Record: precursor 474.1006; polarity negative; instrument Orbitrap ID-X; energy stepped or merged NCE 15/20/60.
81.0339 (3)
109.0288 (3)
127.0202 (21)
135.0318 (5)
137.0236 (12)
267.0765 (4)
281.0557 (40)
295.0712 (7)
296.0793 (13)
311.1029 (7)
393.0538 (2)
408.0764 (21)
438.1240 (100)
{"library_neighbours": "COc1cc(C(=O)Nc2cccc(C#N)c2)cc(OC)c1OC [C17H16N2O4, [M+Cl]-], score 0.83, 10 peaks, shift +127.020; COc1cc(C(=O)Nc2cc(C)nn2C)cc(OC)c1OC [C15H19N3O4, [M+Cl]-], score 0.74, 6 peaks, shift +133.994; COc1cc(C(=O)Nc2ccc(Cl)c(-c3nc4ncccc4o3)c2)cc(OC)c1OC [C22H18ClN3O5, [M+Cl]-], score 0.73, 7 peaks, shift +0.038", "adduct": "[M+Cl]-", "neutral_mass": "439.1314", "formula": "C21H21N5O4S", "groups": "amide, methoxy, benzene ring", "smiles": "c1(C(=O)Nc2ccc(-c3nn4c(CC)nnc4s3)cc2)cc(OC)c(OC)c(OC)c1", "name": "N-[4-(3-ethyl[1,2,4]triazolo[3,4-b][1,3,4]thiadiazol-6-yl)phenyl]-3,4,5-trimethoxybenzamide"}
